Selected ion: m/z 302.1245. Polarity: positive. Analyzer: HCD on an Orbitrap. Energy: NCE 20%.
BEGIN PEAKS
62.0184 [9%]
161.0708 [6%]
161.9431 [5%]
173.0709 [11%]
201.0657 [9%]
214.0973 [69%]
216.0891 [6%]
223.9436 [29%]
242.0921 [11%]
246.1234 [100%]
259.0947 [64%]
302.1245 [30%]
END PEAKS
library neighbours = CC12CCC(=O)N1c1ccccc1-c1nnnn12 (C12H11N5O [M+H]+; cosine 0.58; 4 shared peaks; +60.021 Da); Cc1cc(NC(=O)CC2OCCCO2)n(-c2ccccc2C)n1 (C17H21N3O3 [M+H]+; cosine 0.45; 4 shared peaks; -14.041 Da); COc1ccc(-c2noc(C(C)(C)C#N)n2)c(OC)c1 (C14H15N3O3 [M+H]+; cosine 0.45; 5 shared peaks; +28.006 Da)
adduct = [M+H]+
candidate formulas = C14H15N5O3 (-0.9 ppm), C11H19ClF3N3O (+1.2 ppm), C11H24FNO3S2 (-3.1 ppm), C9H15F4N5O2 (+3.4 ppm), C7H21ClN7O2P (-3.5 ppm); 18 CHNOPSFCl formulas within 5 ppm
formula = C14H15N5O3
groups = amide, methoxy, benzene ring
smiles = COCCNC(=O)c1nnn2c1c(=O)[nH]c1cc(C)ccc12
name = N-(2-METHOXYETHYL)-7-METHYL-4-OXO-4H,5H-[1,2,3]TRIAZOLO[1,5-A]QUINOXALINE-3-CARBOXAMIDE
